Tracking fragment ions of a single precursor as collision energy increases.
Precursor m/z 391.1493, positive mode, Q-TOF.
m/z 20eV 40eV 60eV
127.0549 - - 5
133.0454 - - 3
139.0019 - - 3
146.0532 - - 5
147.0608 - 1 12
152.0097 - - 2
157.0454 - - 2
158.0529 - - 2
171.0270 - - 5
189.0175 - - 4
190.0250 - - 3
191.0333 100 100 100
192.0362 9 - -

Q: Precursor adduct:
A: [M+H]+
Q: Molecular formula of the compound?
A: C20H23FN2O3S
Q: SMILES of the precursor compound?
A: CC(C)(C(=O)O)C(=O)N1CCN(Cc2ccc(-c3cccc(F)c3)s2)CC1
